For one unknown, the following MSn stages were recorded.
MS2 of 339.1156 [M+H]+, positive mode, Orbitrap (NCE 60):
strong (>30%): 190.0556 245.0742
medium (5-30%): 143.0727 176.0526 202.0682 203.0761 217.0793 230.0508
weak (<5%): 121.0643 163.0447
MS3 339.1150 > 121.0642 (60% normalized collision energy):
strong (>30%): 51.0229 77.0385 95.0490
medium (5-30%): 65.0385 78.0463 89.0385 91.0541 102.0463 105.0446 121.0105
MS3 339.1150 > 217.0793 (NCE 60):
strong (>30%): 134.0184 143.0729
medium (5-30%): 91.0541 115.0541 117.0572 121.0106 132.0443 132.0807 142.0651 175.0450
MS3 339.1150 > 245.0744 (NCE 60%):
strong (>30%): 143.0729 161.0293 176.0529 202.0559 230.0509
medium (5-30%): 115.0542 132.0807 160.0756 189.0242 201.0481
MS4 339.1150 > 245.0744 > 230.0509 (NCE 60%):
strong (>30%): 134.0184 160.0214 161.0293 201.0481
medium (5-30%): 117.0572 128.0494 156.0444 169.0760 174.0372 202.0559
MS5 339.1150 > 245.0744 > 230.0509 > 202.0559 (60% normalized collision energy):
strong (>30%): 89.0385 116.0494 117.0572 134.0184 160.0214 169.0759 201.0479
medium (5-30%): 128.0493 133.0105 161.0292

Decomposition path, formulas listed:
C19H19N2O2S+ -(C11H10N2OS)-> C8H9O+
C19H19N2O2S+ -(C7H6O2)-> C12H13N2S+
C19H19N2O2S+ -(C6H6O)-> C13H13N2OS+ -(CH3)-> C12H10N2OS+ -(CO)-> C11H10N2S+
Which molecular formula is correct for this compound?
C19H18N2O2S
What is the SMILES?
c1sc(C)nc1-c1ccc(NC(=O)C(C)Oc2ccccc2)cc1
